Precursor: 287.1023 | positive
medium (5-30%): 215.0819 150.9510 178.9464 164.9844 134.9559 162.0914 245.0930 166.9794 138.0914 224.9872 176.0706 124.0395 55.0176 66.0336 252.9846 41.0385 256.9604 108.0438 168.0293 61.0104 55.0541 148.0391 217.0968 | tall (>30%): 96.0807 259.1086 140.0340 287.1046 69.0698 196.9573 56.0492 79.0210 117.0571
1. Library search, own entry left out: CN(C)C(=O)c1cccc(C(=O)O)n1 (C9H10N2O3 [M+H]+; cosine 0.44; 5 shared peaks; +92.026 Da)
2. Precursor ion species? [M+H-H2O]+
3. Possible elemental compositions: C15H16N2O5 (-1.1 ppm), C11H20F3O4P (+1.5 ppm), C10H19F3N2O3S (-4.1 ppm); 22 CHNOPSFCl formulas within 5 ppm
4. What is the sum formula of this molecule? C15H16N2O5
5. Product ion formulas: 259.1086 C14H15N2O3+, 140.0340 C6H6NO3+, 117.0571 C8H7N+, 96.0807 C6H10N+, 56.0492 C3H6N+
6. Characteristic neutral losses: CO (carbon monoxide) to 259.1086
7. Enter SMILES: n1coc(CCC(=O)Nc2ccc(OCC)cc2)c1C(=O)O
8. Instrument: Orbitrap ID-X
9. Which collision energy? stepped or merged NCE 20/30/60
